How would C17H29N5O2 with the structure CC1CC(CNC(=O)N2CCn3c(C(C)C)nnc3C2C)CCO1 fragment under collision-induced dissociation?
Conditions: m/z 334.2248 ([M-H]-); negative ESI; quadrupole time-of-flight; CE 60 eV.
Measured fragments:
'120.056': 9 = C6H6N3- | '121.065': 3 = C8H9O- | '136.089': 100 = C7H10N3- | '137.096': 6
